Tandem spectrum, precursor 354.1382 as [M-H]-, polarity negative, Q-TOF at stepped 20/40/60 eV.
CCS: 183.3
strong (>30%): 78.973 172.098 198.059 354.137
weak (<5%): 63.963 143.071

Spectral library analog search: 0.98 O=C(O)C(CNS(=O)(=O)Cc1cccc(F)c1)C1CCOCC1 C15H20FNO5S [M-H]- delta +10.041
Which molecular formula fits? C17H25NO5S
Fragment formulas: 198.059 C9H12NO2S-; 172.098 C8H14NO3-; 143.071 C7H11O3-; 78.973 HNO2S-
Structure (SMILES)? C(NS(=O)(=O)Cc1ccc(C)c(C)c1)C(C(=O)O)C1CCOCC1
